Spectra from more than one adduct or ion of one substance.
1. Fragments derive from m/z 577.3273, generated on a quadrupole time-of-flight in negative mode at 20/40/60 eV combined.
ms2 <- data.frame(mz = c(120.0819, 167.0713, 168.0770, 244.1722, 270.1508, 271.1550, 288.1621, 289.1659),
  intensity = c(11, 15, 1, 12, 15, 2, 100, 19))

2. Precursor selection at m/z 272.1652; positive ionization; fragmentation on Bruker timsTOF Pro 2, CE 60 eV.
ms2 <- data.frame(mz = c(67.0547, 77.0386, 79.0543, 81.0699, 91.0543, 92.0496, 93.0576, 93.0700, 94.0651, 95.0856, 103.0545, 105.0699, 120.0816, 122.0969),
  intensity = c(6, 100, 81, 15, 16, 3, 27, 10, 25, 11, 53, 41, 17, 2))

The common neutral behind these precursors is 289.1673 from 577.3273 as [2M-H]-; 289.1685 from 272.1652 as [M+H-H2O]+.
formula: C17H23NO3
fragments: from the [2M-H]- precursor, 288.1621 C17H22NO3-, 270.1508 C17H20NO2-, 244.1722 C16H22NO-, 167.0713 C9H11O3-, 120.0819 C8H10N-
smiles: CCc1cccc(NC(=O)CC2(C(=O)O)CCCCC2)c1
